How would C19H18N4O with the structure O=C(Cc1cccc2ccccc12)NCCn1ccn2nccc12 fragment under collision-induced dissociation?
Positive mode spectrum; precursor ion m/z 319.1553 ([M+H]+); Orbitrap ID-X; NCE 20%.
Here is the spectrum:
#mz;Height;ion
108.056;334;C5H6N3+
151.098;261;C7H11N4+
212.107;1000;C14H14NO+
301.145;48;C19H17N4+
319.155;706;C19H19N4O+
